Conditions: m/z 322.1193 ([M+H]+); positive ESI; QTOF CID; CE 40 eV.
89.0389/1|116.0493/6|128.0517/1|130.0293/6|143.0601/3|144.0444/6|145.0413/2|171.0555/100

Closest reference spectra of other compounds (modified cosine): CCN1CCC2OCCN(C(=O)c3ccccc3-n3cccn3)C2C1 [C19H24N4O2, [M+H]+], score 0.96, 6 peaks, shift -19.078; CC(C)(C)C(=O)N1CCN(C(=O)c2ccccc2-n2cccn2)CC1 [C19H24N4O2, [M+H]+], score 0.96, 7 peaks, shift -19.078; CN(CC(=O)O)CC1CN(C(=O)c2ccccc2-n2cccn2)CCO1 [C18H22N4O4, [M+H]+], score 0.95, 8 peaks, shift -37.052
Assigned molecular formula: C18H15N3O3
Precursor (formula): C18H16N3O3+
Identify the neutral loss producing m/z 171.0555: C8H9NO2
In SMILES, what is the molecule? Cc1ccc(C(=O)O)cc1NC(=O)c1ccccc1-n1cccn1
